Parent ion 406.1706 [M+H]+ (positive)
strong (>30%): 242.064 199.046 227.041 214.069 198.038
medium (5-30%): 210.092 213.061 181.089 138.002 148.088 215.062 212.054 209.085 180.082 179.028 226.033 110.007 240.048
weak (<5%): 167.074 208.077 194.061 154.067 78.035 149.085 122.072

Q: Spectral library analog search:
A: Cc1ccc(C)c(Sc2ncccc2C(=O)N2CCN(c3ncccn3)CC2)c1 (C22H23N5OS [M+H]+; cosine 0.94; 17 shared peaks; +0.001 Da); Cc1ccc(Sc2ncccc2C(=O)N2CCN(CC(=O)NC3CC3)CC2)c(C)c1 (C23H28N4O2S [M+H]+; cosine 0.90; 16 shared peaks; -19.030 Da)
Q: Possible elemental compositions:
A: C10H26F2N9O2PS (-0.6 ppm), C22H23N5OS (+2.4 ppm), C12H27ClF2N7O2P (+3.2 ppm), C15H28N5O4PS (+8.3 ppm); 121 CHNOPSFCl formulas within 10 ppm
Q: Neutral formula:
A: C22H23N5OS
Q: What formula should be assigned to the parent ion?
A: C22H24N5OS+
Q: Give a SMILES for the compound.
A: Cc1ccc(Sc2ncccc2C(=O)N2CCN(c3ncccn3)CC2)cc1C
Q: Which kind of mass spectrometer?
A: Bruker timsTOF Pro 2
Q: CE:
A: 60 eV
Q: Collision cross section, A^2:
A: 205.8
